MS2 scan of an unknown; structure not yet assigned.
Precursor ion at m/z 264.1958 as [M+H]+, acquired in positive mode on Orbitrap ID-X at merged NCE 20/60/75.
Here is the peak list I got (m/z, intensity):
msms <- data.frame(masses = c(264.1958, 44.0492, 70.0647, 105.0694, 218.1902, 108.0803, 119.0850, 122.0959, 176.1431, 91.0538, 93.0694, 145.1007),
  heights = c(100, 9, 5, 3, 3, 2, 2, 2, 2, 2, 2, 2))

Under [M+H]+, neutral M equals 264.1958 - 1.0073 = 263.1885 Da.
My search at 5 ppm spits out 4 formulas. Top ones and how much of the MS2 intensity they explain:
C16H25NO2 0.0 ppm, 100%
C9H25N7S -2.6 ppm, 42%
C11H26ClN5 +3.2 ppm, 42%
C13H26FNO3 -4.4 ppm, 42%
Discriminating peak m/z 218.1902: C16H25NO2 explains as C15H24N+; C9H25N7S has no candidate.
Final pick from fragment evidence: C16H25NO2, at 0.0 ppm, RDBE 5.
Here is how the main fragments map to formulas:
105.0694 C8H9+, loss of C8H17NO2
70.0647 C4H8N+, loss of C12H18O2; pyrrolinium (proline/pyrrolidine immonium)
44.0492 C2H6N+, loss of C14H20O2
Into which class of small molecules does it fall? Organoheterocyclic compounds > Indoles and derivatives
Confirmed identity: Dendrobine, C16H25NO2, CC(C)C1C2OC(=O)C1C1CCC3CN(C)C2C31C
